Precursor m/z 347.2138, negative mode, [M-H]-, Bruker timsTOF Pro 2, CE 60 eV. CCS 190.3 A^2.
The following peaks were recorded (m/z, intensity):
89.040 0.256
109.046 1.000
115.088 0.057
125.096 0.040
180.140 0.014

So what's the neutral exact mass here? 348.2213. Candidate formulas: C20H29FN2O2 (-0.7 ppm), C23H28N2O (+2.6 ppm), C13H26F2N8O (+3.8 ppm), C18H34FO3P (-5.4 ppm), C16H33N2O4P (+9.4 ppm); 19 CHNOPSFCl formulas within 10 ppm. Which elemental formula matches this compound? C20H29FN2O2. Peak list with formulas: 125.096 C8H13O-; 115.088 C5H11N2O-; 109.046 C7H6F-; 89.040 C7H5-. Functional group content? amide, benzene ring, aryl fluoride. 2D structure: CC(C)C(NC(=O)C1CCCCC1)C(=O)NCCc1cccc(F)c1.
